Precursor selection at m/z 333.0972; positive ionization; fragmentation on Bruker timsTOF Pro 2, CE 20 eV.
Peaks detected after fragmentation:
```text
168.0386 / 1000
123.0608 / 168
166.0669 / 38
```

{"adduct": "[M+H]+", "candidate_formulas": "C13H12F4N4O2 (+0.9 ppm), C11H23ClFN2O2PS (+2.7 ppm), C16H19F3S2 (+5.7 ppm), C14H21Cl2F3O (-6.7 ppm), C21H16O2S (+8.5 ppm); 85 CHNOPSFCl formulas within 10 ppm", "formula": "C13H12F4N4O2", "precursor_ion": "C13H13F4N4O2+", "smiles": "O=C(NCCc1ccc(F)cc1)NCc1nc(C(F)(F)F)no1", "name": "1-[2-(4-fluorophenyl)ethyl]-3-{[3-(trifluoromethyl)-1,2,4-oxadiazol-5-yl]methyl}urea"}
